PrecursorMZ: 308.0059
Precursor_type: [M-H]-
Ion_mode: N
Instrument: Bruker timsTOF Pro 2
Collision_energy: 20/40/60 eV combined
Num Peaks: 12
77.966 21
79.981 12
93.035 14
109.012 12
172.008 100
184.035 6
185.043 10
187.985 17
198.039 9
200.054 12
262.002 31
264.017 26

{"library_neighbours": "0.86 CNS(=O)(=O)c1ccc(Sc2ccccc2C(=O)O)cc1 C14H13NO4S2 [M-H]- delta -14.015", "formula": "C13H11NO4S2", "fragments": "264.017 C12H10NO2S2-, 262.002 C12H8NO2S2-, 187.985 C6H6NO2S2-, 185.043 C12H9S-, 109.012 C6H5S-, 93.035 C6H5O-, 79.981 H2NO2S-, 77.966 NO2S-", "smiles": "O=S(N)(=O)c1ccc(Sc2ccccc2C(=O)O)cc1", "name": "2-[(4-sulfamoylphenyl)sulfanyl]benzoic acid"}
